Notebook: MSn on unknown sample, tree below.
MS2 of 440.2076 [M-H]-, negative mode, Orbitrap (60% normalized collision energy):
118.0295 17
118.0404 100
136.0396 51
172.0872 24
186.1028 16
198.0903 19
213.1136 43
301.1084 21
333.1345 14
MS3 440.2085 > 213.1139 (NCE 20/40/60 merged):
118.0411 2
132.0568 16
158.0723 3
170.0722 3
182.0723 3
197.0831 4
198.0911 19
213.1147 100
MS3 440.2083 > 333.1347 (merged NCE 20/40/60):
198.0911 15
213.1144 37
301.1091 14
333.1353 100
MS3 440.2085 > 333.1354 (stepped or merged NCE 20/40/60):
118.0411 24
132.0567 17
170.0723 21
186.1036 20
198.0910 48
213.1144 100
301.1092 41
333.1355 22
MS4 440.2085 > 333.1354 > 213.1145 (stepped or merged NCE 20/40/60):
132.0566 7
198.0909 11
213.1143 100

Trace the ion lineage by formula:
C26H26N5O2- -(C14H13NO2)-> C12H13N4-
C26H26N5O2- -(C7H9N)-> C19H17N4O2- -(C7H4O2)-> C12H13N4-
Q: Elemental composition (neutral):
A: C26H27N5O2
Q: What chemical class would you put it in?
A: Organoheterocyclic compounds > Piperidines
Q: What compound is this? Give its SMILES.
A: COc1ccccc1C(=O)N1CCCC2(C1)Nc1cccnc1N=C2NCc1ccccc1
Q: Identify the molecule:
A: [(2S)-3-benzyliminospiro[1,4-dihydropyrido[2,3-b]pyrazine-2,3'-piperidine]-1'-yl]-(2-methoxyphenyl)methanone
